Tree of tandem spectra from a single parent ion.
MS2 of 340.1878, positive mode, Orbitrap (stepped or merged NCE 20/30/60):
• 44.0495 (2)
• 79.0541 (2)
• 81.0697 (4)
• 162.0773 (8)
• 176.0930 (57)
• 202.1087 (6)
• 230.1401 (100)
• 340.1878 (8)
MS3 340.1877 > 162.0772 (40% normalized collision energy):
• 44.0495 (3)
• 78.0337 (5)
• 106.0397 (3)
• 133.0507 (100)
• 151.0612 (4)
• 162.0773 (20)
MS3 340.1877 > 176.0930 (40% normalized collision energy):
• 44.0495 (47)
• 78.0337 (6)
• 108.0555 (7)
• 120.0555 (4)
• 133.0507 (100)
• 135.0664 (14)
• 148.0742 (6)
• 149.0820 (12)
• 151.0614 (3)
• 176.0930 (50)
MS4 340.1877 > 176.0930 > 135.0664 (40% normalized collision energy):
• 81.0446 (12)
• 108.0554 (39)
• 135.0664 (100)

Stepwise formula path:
C17H22N7O+ -(C10H14N2O)-> C7H8N5+
C17H22N7O+ -(C9H12N2O)-> C8H10N5+ -(C2H3N)-> C6H7N4+
ADDUCT: [M+H]+
FORMULA: C17H21N7O
SMILES: Cc1cnc(OCC2CCCN(c3ncnc4c3cnn4C)C2)nc1
